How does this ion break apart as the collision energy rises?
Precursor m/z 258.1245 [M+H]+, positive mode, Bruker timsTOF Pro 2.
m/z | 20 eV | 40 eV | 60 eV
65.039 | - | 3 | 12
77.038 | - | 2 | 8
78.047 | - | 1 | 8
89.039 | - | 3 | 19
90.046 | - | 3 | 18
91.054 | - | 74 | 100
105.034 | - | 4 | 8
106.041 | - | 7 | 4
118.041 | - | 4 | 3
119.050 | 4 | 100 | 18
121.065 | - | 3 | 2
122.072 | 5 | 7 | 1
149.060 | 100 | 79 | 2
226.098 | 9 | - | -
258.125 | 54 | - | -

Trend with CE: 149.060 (C9H9O2+) dominant early, 91.054 (C7H7+) dominant late.
1. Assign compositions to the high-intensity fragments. 149.060 C9H9O2+, 119.050 C8H7O+, 91.054 C7H7+, 90.046 C7H6+, 89.039 C7H5+
2. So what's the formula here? C14H15N3O2
3. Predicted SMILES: COC(=O)c1cccc(CNc2nccc(C)n2)c1
